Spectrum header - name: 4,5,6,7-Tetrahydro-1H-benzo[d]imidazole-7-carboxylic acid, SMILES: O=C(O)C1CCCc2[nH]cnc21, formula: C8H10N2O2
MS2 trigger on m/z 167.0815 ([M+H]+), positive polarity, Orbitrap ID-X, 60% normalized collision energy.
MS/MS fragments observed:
>30%: 67.0539 [C5H7+]	94.0648 [C6H8N+]	104.0491 [C7H6N+]	121.0757 [C7H9N2+]
5-30%: 77.0383	80.0491 [C5H6N+]	95.0488	119.0601 [C7H7N2+]
